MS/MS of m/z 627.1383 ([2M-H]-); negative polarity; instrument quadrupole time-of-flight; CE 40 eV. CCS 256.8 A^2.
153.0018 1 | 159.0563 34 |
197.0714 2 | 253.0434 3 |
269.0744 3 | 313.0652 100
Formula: C16H14N2O3S
Groups: carboxylic acid; amide; benzene ring; indole; thiophene
Smiles: c1ccc(C(CC(=O)O)NC(=O)c2ccc3cc[nH]c3c2)s1
